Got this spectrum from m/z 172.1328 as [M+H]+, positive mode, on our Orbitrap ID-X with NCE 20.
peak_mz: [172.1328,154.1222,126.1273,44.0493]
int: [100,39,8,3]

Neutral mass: 171.1259. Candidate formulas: C9H17NO2 (-2.4 ppm). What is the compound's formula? C9H17NO2. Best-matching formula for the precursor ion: C9H18NO2+. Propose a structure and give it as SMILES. CC(C)(C(=O)O)C1CCCNC1.
